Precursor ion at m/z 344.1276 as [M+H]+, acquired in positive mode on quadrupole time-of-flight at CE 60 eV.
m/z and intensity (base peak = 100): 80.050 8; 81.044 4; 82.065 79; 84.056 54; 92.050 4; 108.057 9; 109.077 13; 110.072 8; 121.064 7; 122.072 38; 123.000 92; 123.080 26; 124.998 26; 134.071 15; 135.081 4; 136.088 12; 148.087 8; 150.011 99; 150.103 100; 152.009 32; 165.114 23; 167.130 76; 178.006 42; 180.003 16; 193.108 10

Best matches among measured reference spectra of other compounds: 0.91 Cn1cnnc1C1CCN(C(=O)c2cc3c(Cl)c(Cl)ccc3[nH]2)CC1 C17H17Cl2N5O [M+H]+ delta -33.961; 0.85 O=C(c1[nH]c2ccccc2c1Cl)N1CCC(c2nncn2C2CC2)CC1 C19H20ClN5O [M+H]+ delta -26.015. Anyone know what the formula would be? C17H18ClN5O. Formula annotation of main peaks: 178.006 C9H5ClNO+; 167.130 C8H15N4+; 165.114 C8H13N4+; 150.103 C8H12N3+; 150.011 C8H5ClN+; 134.071 C7H8N3+; 84.056 C3H6N3+; 82.065 C5H8N+. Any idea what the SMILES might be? c1ccc2[nH]c(C(=O)N3CCC(c4nncn4C)CC3)c(Cl)c2c1.
